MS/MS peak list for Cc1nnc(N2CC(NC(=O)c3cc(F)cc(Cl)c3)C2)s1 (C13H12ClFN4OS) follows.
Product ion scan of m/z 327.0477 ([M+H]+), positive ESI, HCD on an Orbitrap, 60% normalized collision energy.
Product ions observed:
mz	rel. int.
156.985	100
156.001	24
154.043	35
134.052	14
113.016	25
99.001	24
86.005	27
54.034	20
